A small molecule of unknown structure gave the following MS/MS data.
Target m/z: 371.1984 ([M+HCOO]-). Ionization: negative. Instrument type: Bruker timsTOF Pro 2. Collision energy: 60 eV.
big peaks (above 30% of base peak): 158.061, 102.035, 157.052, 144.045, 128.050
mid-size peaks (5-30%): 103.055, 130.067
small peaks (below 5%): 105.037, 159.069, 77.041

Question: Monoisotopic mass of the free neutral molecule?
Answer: 326.1994
Question: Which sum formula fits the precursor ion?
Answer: C21H27N2O4-
Question: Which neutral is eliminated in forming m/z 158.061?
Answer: C11H19NO3
Question: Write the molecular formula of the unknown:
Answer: C20H26N2O2
Question: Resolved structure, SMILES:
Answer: O=C(Cn1ccc(=O)c2ccccc21)NCCCC1CCCCC1
Question: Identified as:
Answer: N-(3-cyclohexylpropyl)-2-(4-oxo-1,4-dihydroquinolin-1-yl)acetamide
